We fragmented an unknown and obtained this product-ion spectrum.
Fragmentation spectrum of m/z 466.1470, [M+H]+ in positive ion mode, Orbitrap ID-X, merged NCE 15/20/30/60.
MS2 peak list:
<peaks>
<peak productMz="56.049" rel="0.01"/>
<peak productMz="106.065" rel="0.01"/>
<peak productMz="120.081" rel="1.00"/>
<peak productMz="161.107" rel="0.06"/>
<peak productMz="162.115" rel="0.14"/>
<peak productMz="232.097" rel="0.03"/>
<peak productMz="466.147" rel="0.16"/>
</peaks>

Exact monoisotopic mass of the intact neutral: 465.1392. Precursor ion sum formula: C21H28N3O5S2+. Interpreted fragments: 162.115 C10H14N2+, 161.107 C10H13N2+, 120.081 C8H10N+. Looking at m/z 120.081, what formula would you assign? C8H10N+. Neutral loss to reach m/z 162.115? C11H14NO5S2. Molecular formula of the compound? C21H27N3O5S2. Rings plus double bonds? 10. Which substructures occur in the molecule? methoxy, aniline nitrogen, sulfonamide, benzene ring, piperazine. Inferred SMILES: COc1ccc(N2CCCCS2(=O)=O)cc1S(=O)(=O)N1CCN(c2ccccc2)CC1. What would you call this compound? 4-(1,1-dioxido-1,2-thiazinan-2-yl)-2-[(4-phenyl-1-piperazinyl)sulfonyl]phenyl methyl ether.
